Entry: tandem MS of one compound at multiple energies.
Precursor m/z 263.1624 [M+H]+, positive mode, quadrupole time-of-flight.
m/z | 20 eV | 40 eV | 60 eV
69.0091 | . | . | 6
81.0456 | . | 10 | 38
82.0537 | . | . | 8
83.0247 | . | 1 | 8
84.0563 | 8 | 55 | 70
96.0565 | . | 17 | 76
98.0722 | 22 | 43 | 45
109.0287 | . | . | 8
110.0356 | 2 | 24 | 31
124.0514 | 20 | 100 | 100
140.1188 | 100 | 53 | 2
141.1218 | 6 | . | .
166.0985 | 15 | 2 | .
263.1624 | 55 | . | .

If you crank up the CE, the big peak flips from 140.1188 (C7H14N3+) to 124.0514 (C5H6N3O+).
Q: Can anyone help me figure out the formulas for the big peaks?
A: 166.0985 C8H12N3O+; 140.1188 C7H14N3+; 124.0514 C5H6N3O+; 110.0356 C4H4N3O+; 98.0722 C4H8N3+; 96.0565 C4H6N3+; 84.0563 C3H6N3+; 81.0456 C4H5N2+
Q: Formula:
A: C12H18N6O
Q: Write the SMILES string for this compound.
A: N(C(=O)Nc1cnn(CC(C)C)c1)c1[nH]ncc1C
